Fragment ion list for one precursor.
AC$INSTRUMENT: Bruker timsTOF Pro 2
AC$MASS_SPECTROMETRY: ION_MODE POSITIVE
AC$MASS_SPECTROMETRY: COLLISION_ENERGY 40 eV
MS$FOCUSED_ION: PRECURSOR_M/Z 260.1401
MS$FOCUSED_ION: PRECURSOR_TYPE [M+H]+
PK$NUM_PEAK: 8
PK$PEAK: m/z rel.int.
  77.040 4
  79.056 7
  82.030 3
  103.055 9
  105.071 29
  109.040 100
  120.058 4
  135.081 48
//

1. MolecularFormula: C14H17N3O2
2. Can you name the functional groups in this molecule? amide; methoxy; benzene ring; pyrazole
3. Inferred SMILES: COc1ccccc1CCNC(=O)c1cn[nH]c1C
